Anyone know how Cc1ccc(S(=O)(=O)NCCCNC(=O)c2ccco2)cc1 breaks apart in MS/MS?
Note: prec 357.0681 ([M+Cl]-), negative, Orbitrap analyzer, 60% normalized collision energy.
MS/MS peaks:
41.9980	59 CNO-
63.9618	6 O2S-
67.0182	9 C4H3O-
106.0655	14
155.0163	20
170.0272	100
196.0426	19
253.0646	3 C11H13N2O3S-
